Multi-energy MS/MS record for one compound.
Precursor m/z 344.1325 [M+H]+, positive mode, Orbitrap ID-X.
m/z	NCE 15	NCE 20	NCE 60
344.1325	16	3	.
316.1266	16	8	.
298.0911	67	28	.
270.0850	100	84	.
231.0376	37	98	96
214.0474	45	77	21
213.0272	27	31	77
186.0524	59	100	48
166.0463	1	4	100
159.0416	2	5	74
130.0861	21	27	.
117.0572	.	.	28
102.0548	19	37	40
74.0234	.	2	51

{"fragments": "298.0911 C12H11F3N5O+; 130.0861 C6H12NO2+; 102.0548 C4H8NO2+", "formula": "C14H16F3N5O2", "smiles": "CCOCCCNC(=O)c1nnn(-c2ccc(C(F)(F)F)cc2)n1"}
